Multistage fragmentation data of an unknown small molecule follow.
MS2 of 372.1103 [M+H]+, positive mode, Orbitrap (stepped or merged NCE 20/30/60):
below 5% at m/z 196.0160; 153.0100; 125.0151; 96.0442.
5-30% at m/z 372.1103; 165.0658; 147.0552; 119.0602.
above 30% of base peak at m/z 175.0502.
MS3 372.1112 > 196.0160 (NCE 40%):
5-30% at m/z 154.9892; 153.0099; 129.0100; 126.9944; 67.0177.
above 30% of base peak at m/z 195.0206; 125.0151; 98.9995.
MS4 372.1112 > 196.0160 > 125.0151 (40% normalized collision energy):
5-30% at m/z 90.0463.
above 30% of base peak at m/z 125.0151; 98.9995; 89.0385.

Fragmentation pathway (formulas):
C19H19ClN3O3+ -(C10H12N2O)-> C9H7ClNO2+ -(C2HNO2)-> C7H6Cl+
Q: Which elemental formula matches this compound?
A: C19H18ClN3O3
Q: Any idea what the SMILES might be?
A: Cn1c(=O)[nH]c2cc(C(=O)N3CCC(Oc4ccccc4Cl)C3)ccc21
Q: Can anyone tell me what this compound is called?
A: 5-[3-(2-chlorophenoxy)pyrrolidine-1-carbonyl]-1-methyl-2,3-dihydro-1H-1,3-benzodiazol-2-one
